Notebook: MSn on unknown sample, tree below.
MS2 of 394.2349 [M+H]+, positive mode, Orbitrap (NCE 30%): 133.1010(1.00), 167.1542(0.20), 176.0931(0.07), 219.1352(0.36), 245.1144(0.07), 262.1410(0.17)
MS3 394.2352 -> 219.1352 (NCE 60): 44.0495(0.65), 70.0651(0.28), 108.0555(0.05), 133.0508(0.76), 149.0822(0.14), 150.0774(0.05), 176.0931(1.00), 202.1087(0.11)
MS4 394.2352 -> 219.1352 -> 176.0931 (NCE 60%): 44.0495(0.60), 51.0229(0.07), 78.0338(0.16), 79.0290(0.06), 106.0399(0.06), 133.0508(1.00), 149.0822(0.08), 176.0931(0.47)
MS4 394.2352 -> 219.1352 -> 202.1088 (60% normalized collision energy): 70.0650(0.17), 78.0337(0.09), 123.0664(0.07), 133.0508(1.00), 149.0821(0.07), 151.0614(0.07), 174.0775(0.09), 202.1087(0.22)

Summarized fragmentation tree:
C21H28N7O+ -(C11H13NO)-> C10H15N6+ -(C2H5N)-> C8H10N5+
C21H28N7O+ -(C11H13NO)-> C10H15N6+ -(H3N)-> C10H12N5+
What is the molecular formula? C21H27N7O
Elucidated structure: Cc1cc(C)cc(C(C)NC(=O)N2CCN(c3ncnc4c3cnn4C)CC2)c1
